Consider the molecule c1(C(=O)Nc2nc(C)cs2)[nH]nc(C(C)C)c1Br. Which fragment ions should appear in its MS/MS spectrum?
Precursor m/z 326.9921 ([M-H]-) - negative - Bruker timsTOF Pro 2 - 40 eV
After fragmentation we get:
78.9193 100
117.9298 44
186.9873 39
113.0171 16
112.0093 6
Collision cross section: 166.8
